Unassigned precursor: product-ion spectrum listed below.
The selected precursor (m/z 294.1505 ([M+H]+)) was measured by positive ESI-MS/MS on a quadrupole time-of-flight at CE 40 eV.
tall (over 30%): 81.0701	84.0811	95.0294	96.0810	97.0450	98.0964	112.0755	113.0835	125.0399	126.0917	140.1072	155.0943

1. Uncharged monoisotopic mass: 293.1427
2. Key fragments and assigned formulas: 155.0943 C8H13NO2+; 140.1072 C8H14NO+; 126.0917 C7H12NO+; 125.0399 C7H6FO+; 96.0810 C6H10N+
3. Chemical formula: C16H20FNO3
4. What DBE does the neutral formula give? 7
5. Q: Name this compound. 2-(4-fluorophenoxy)-1-{2-oxa-7-azaspiro[4.5]decan-7-yl}ethan-1-one
6. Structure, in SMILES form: O=C(COc1ccc(F)cc1)N1CCCC2(CCOC2)C1
